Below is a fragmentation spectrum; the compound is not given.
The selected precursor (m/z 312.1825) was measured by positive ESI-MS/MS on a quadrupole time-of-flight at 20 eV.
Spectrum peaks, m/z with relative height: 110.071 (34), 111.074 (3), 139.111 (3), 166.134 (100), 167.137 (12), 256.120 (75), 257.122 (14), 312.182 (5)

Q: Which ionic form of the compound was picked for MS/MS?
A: [M+H]+
Q: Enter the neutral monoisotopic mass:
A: 311.1746
Q: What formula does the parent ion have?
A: C17H22N5O+
Q: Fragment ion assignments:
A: 256.120 C13H14N5O+, 166.134 C9H16N3+, 110.071 C5H8N3+
Q: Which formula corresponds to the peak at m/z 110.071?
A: C5H8N3+
Q: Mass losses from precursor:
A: C4H8 (butene) to 256.120
Q: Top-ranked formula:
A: C17H21N5O
Q: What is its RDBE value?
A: 10
Q: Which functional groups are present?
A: amide, nitrile, benzene ring, pyrazole
Q: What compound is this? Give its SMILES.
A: CC(Nc1cnn(C(C)(C)C)c1)C(=O)Nc1cccc(C#N)c1
